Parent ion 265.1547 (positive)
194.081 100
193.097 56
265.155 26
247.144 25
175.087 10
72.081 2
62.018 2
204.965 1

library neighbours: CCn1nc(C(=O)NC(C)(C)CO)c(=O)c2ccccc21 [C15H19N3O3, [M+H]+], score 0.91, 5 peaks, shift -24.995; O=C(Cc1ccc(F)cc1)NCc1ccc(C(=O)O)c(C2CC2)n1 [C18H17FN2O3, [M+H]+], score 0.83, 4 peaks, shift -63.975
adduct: [M+H]+
formula: C14H20N2O3
fragments: 247.144 C14H19N2O2+, 194.081 C10H12NO3+, 193.097 C10H13N2O2+, 175.087 C10H11N2O+
smiles: c1c(C)n(C2CC2)cc(C(=O)NC(C)(C)CO)c1=O
instrument: Orbitrap ID-X
collision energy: 20% (normalized)
